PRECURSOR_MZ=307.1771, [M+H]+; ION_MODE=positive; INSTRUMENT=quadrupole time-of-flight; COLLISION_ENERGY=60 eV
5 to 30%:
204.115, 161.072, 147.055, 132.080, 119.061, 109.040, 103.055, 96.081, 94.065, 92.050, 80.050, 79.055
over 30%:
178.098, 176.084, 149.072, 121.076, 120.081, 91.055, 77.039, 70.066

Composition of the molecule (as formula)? C15H22N4O3. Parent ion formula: C15H23N4O3+. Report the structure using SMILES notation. O=C(N)c1cc(C2CCCN(C(=O)C(C)OCC=C)C2)n[nH]1.
